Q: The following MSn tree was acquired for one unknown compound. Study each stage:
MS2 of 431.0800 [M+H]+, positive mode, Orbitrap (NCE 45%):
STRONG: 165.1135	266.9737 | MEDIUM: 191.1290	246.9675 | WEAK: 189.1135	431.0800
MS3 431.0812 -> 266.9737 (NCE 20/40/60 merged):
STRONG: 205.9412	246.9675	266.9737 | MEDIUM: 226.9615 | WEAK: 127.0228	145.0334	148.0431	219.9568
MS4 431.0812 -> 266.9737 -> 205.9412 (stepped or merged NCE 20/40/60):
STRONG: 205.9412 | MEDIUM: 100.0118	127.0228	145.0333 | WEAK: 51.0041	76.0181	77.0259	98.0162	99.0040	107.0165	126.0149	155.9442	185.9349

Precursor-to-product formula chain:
C16H19BrF3N6+ -(C8H12N4)-> C8H7BrF3N2+ -(C2H4FN)-> C6H3BrF2N+
formula: C16H18BrF3N6
smiles: CN(C)c1ccnc(N2CCN(c3ncc(Br)cc3C(F)(F)F)CC2)n1
